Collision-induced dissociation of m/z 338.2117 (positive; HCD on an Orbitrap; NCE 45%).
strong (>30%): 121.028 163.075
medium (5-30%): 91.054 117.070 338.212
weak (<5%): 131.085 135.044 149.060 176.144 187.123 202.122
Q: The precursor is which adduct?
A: [M+H]+
Q: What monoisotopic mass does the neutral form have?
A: 337.2042
Q: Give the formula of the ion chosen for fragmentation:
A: C22H28NO2+
Q: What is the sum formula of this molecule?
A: C22H27NO2
Q: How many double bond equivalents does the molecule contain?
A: 10
Q: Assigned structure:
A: CCCOc1ccc(C(=O)N2CCC(Cc3ccccc3)CC2)cc1
